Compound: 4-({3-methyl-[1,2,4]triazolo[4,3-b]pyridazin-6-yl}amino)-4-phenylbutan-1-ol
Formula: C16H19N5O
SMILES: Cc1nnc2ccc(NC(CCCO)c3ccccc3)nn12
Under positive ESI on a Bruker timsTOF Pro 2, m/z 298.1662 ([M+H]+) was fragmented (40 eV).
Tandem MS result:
150.0780 999 C6H8N5+
131.0859 273 C10H11+
91.0545 196 C7H7+
129.0703 47 C10H9+
116.0624 39 C9H8+
121.0633 32
298.1666 25 C16H20N5O+
81.0447 25
135.0668 22 C6H7N4+
Ion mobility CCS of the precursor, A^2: 171.2
